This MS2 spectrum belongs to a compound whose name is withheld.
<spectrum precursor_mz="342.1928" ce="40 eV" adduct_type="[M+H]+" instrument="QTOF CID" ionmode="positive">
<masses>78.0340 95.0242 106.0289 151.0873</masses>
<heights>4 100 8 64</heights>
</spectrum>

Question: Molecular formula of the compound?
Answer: C18H23N5O2
Question: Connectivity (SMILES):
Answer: CC(C)Cn1cc(C(=O)N2CCN(C(=O)c3cccnc3)CC2)cn1
